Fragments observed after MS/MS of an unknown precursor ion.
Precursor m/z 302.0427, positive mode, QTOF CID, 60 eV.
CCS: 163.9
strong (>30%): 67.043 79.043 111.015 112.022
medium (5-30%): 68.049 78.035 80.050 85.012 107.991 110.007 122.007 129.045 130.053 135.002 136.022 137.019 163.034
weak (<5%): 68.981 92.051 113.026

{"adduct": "[M+H]+", "formula": "C14H11N3OS2", "smiles": "N#Cc1ccsc1N1CCC(Sc2ccncc2)C1=O", "name": "2-[2-oxo-3-(pyridin-4-ylsulfanyl)pyrrolidin-1-yl]thiophene-3-carbonitrile"}
